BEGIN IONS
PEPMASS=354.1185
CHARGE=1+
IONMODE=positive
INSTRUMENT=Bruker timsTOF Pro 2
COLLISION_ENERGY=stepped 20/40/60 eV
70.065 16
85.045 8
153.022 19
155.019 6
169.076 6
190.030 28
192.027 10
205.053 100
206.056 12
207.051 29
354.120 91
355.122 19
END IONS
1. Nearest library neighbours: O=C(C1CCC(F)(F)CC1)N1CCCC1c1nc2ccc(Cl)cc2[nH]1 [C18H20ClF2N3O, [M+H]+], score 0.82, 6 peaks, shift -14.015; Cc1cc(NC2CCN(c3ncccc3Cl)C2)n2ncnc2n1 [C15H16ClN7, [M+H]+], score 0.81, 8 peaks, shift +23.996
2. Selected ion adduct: [M+H]+
3. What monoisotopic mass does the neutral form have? 353.1106
4. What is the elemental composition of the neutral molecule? C17H18ClF2N3O
5. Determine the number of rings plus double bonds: 9
6. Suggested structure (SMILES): O=C(C1CCC(F)(F)C1)N1CCCC1c1nc2cc(Cl)ccc2[nH]1
